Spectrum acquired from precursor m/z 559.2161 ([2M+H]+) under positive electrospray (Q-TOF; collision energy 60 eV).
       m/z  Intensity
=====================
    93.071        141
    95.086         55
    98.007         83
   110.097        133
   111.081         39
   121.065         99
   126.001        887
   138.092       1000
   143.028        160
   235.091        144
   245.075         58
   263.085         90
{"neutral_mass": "279.1041", "formula": "C13H17N3O2S", "fragments": "263.085 C13H15N2O2S+; 235.091 C12H15N2OS+; 143.028 C5H7N2OS+; 138.092 C8H12NO+; 126.001 C5H4NOS+; 121.065 C8H9O+; 110.097 C7H12N+; 93.071 C7H9+", "smiles": "Cc1cc(C(=O)NC2CCC(=O)NC2C2CC2)ns1"}
